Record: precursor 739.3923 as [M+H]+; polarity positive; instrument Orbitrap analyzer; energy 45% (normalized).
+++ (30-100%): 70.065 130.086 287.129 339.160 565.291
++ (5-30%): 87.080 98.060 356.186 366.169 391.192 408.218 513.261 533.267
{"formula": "C40H50N8O6", "name": "Daclatasvir", "smiles": "COC(=O)NC(C(=O)N1CCCC1c1ncc(-c2ccc(-c3ccc(-c4cnc(C5CCCN5C(=O)C(NC(=O)OC)C(C)C)[nH]4)cc3)cc2)[nH]1)C(C)C"}
